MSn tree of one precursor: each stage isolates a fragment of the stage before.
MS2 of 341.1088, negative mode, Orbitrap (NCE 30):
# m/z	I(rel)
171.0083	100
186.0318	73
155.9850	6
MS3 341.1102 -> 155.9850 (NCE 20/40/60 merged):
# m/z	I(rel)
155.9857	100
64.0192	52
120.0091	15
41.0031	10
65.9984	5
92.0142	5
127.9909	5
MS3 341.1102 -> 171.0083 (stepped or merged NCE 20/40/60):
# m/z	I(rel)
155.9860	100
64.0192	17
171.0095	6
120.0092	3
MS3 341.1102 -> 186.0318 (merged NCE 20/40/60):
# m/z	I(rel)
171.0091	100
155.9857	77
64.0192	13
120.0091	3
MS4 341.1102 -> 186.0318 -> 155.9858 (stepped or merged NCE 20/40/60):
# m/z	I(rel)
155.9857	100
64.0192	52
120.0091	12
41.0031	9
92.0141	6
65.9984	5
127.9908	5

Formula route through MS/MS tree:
C16H22ClN2O2S- -(C9H16NS)-> C7H6ClNO2-
C16H22ClN2O2S- -(C8H13NS)-> C8H9ClNO2- -(C2H6)-> C6H3ClNO2-
In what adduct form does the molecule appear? [M-H]-. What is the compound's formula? C16H23ClN2O2S. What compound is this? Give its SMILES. COc1cc(NC(=S)NC2CCCCCC2)c(OC)cc1Cl.
